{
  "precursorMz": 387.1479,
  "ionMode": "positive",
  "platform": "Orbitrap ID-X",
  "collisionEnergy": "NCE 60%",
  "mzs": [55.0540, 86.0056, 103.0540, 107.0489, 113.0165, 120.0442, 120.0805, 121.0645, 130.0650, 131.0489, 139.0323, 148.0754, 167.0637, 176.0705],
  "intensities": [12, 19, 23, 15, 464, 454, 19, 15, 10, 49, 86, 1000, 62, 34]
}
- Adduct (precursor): [M+H]+
- Uncharged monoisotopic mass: 386.1413
- m/z 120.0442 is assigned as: C7H6NO+
- Assigned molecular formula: C19H22N4O3S
- Which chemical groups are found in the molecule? amide; lactam; aniline nitrogen; benzene ring; piperidine; thiazole
- Enter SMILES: CC1Oc2ccccc2N(CC(=O)NC2CCN(c3nccs3)CC2)C1=O
